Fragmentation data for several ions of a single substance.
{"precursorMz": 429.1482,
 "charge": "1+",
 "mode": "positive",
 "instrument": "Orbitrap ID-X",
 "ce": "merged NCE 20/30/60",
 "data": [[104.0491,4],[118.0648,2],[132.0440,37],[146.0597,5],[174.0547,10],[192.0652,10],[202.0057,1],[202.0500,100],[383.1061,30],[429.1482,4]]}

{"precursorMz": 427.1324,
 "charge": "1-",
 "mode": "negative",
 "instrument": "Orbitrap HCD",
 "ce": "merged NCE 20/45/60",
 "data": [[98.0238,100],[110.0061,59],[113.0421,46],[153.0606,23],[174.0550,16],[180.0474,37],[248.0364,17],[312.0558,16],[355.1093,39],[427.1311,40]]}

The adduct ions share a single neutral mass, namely 428.1409 from 429.1482 as [M+H]+; 428.1397 from 427.1324 as [M-H]-.
Formula: C22H24N2O5S
Fragments: from the [M-H]- precursor, 312.0558 C16H12N2O3S-, 180.0474 C9H10NOS-, 153.0606 C8H11NS-, 113.0421 C6H9S-, 98.0238 C4H4NO2-
Smiles: CCOC(=O)c1c(CC(C)C)csc1NC(=O)c1cccc(N2C(=O)CCC2=O)c1
